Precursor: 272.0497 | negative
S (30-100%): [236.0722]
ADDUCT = [M+Cl]-
FORMULA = C12H12FNO3
FRAGMENTS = 236.0722 C12H11FNO3-
NEUTRAL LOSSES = ClH (hydrogen chloride) to 236.0722
GROUPS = carboxylic acid; lactam; benzene ring; aryl fluoride
SMILES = O=C(O)C1CC(=O)N(Cc2cccc(F)c2)C1
INSTRUMENT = Orbitrap ID-X
COLLISION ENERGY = NCE 15
